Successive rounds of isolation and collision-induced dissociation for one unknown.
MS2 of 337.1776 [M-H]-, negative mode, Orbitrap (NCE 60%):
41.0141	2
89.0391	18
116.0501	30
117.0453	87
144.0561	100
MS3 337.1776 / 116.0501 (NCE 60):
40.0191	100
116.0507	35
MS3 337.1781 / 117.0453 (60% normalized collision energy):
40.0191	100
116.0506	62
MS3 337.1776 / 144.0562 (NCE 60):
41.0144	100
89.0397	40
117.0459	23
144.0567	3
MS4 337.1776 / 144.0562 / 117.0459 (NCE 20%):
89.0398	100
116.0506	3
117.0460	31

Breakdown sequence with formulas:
C18H21N6O-, minus C11H16N4O gives C7H5N2-
C18H21N6O-, minus C10H15N3O gives C8H6N3-, minus CHN gives C7H5N2-
What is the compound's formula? C18H22N6O. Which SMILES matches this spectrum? CC(C)c1cc(C(=O)NCCn2cc(-c3ccccc3)nn2)n(C)n1.
